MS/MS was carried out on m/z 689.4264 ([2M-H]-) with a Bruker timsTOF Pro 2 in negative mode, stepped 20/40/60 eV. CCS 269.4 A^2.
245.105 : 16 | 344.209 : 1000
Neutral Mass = 345.2165
Formula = C18H27N5O2
Fragments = 344.209 C18H26N5O2-
Smiles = CCC(CC)N1CC(C(=O)Nc2cncnc2N2CCCC2)CC1=O
Name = 5-oxo-1-(pentan-3-yl)-N-[4-(pyrrolidin-1-yl)pyrimidin-5-yl]pyrrolidine-3-carboxamide
